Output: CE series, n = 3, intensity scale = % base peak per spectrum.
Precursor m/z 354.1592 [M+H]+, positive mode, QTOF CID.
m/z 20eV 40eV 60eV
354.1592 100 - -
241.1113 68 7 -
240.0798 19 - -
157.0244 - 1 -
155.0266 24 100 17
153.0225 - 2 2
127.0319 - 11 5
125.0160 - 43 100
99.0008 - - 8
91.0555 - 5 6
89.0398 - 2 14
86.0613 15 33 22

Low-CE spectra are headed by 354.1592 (C17H25ClN3O3+); high-CE spectra are headed by 125.0160 (C7H6Cl+).
What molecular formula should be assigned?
C17H24ClN3O3
Molecular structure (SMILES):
COc1ccc(Cl)cc1CN1CCN(C(=O)C2COCCN2)CC1
Proposed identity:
3-{4-[(5-chloro-2-methoxyphenyl)methyl]piperazine-1-carbonyl}morpholine
